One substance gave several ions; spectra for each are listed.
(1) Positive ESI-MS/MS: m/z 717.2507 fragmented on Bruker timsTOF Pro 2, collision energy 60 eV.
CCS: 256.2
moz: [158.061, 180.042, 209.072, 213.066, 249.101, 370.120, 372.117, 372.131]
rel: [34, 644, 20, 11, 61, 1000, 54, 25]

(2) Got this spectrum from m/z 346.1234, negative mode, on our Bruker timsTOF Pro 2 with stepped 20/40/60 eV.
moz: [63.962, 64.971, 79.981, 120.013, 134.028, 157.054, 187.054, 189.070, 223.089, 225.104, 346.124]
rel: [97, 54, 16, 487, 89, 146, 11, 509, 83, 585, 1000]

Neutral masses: 347.1307 from 717.2507 as [2M+Na]+; 347.1307 from 346.1234 as [M-H]-.
Question: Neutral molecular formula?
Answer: C17H21N3O3S
Question: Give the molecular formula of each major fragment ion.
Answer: from the [M-H]- precursor, 225.104 C14H13N2O-; 189.070 C7H13N2O2S-; 157.054 C10H7NO-; 120.013 C3H6NO2S-; 63.962 O2S-
Question: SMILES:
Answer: O=c1[nH]c2ccccc2cc1CN1CCC(S(=O)(=O)NC2CC2)C1
